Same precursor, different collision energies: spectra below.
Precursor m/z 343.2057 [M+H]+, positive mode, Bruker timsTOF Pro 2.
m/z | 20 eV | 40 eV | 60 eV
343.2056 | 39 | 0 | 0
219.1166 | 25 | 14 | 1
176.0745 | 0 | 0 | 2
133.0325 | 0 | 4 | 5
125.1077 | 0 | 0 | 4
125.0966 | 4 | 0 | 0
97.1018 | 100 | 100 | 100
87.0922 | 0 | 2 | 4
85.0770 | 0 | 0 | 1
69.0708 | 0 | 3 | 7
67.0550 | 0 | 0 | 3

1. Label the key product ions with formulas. 97.1018 C7H13+
2. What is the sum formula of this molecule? C17H30N2O3S
3. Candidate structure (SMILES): CCC1(C(=O)N2CCN(C3CCS(=O)(=O)CC3)CC2)CCCC1
